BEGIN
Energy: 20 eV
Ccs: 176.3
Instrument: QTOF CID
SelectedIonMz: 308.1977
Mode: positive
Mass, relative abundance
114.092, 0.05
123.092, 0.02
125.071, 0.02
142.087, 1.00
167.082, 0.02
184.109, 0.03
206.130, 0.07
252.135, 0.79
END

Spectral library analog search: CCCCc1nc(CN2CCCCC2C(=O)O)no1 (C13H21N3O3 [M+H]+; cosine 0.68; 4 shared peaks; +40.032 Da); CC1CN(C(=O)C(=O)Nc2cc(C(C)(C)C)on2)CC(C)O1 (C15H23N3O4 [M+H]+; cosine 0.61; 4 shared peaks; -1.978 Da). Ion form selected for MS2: [M+H]+. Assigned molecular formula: C16H25N3O3. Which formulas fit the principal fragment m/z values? 252.135 C12H18N3O3+, 206.130 C11H16N3O+, 142.087 C7H12NO2+, 114.092 C6H12NO+. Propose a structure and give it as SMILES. CC(C)(C)OC(=O)C1(C)CCCN1Cc1noc(C2CC2)n1. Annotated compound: tert-butyl 1-[(5-cyclopropyl-1,2,4-oxadiazol-3-yl)methyl]-2-methylpyrrolidine-2-carboxylate.
